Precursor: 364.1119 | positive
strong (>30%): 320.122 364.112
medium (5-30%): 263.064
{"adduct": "[M+H]+", "formula": "C17H18FN3O3S", "fragments": "320.122 C16H19FN3OS+", "name": "Rufloxacin", "smiles": "CN1CCN(c2c(F)cc3c(=O)c(C(=O)O)cn4c3c2SCC4)CC1", "instrument": "Orbitrap ID-X", "collision_energy": "20% (normalized)"}
